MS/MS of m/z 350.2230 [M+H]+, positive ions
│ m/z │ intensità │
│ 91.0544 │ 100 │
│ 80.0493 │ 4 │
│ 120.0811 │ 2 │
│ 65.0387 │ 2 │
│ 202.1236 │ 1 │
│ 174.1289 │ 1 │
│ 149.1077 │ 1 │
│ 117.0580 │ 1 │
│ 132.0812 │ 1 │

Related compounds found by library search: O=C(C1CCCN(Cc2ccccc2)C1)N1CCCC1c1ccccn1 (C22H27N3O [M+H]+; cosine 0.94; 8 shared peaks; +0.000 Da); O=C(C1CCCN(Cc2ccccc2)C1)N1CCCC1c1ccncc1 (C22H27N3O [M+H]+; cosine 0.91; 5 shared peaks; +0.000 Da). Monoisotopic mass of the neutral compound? 349.2154. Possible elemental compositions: C14H29ClFN7 (+0.1 ppm), C22H27N3O (+0.9 ppm), C14H28F5N3O (+1.3 ppm); 20 CHNOPSFCl formulas within 10 ppm. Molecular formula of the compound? C22H27N3O. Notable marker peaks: 91.0544 = benzyl/tropylium. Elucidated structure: O=C(C1CCN(Cc2ccccc2)CC1)N1CCCC1c1ccccn1. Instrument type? Bruker timsTOF Pro 2. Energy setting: 60 eV. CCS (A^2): 179.5.
